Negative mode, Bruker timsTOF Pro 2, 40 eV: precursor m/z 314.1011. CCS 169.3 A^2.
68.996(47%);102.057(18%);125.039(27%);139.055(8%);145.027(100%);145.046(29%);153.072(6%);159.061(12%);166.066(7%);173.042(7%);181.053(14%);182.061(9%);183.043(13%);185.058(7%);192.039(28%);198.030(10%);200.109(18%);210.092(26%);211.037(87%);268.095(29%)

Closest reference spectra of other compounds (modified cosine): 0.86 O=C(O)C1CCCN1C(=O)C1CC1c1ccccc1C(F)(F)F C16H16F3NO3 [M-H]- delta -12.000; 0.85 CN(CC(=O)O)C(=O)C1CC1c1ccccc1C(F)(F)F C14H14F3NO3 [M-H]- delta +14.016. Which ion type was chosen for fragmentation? [M-H]-. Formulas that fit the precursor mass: C15H16F3NO3 (+0.5 ppm), C18H18FNOS (-3.0 ppm), C11H23FNO4PS (+4.5 ppm); 46 CHNOPSFCl formulas within 10 ppm. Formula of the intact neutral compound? C15H16F3NO3. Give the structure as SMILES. CC(C(=O)O)N(C)C(=O)C1CC1c1ccccc1C(F)(F)F.
